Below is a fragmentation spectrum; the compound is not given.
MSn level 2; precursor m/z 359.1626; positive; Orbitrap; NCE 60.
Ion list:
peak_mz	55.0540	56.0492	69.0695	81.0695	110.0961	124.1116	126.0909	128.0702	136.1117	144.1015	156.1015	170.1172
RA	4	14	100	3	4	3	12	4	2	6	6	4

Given [M+H]+, one obtains M = 359.1626 - 1.0073 = 358.1553 Da.
Taking C16H26N2O5S from the 39 candidates at 5 ppm (-2.6 ppm error, RDBE 5).
So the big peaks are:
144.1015 C7H14NO2+, loss of C9H13NO3S
128.0702 C6H10NO2+, loss of C10H17NO3S
126.0909 C7H12NO+, loss of C9H15NO4S
69.0695 C5H9+, loss of C11H18N2O5S
56.0492 C3H6N+, loss of C13H21NO5S
These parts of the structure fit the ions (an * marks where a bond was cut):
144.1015 *N1CCC(C(=O)O)C1CC
128.0702 *CC1C(C(=O)O)CCN1*
69.0695 *C1CCCC1
56.0492 *C1CN(*)C1
Best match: CCC1C(C(=O)O)CCN1S(=O)(=O)C1CN(C(=O)C2CCCC2)C1 [C16H26N2O5S]
